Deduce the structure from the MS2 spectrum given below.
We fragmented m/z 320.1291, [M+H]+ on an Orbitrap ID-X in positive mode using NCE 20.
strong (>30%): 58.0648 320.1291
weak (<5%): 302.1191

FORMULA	C15H20F3NOS
SMILES	CN(C)CC1CSCCC1(O)c1ccc(C(F)(F)F)cc1
NAME	3-((Dimethylamino)methyl)-4-(4-(trifluoromethyl)phenyl)tetrahydro-2H-thiopyran-4-ol
